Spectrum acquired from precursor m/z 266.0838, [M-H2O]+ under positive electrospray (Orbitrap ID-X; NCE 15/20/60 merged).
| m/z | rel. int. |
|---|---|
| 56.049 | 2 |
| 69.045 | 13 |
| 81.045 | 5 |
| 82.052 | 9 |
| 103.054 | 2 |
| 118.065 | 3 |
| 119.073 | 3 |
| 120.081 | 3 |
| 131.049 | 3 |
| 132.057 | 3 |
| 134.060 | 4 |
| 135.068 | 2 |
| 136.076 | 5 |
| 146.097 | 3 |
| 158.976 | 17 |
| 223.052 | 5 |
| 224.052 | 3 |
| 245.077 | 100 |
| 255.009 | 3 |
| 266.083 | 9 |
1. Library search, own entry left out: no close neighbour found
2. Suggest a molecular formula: C19H12N2O
3. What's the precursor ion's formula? C19H10N2+
4. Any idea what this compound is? FICZ
5. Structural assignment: O=Cc1c2[nH]c3ccccc3c2cc2[nH]c3ccccc3c12
